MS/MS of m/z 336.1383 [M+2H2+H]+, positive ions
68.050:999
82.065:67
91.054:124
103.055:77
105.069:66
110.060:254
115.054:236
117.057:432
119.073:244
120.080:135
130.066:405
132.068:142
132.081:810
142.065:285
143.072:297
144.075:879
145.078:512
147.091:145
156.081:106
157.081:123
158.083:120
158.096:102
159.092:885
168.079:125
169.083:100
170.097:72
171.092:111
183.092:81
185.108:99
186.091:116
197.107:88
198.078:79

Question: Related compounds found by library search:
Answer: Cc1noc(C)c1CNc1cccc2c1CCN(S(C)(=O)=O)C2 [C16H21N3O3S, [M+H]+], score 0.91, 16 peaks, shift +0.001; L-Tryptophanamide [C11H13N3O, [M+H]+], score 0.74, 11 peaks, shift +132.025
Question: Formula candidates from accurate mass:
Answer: C11H20F3N3OS2 (-0.8 ppm), C10H23Cl2N5OS (-0.9 ppm), C16H17N3O3S (+2.0 ppm), C16H17F4NS (-6.2 ppm), C11H21ClF2N3O2P (-9.3 ppm); 67 CHNOPSFCl formulas within 10 ppm
Question: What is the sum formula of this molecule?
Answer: C16H17N3O3S
Question: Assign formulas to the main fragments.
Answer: 159.092 C10H11N2+; 145.078 C9H9N2+; 132.081 C9H10N+; 117.057 C8H7N+; 68.050 C4H6N+
Question: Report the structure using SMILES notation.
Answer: NS(=O)(=O)c1ccc(C(=O)NC2CCc3ccccc3C2)nc1
Question: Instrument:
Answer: Bruker timsTOF Pro 2
Question: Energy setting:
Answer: 60 eV
Question: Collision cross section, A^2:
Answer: 164.3
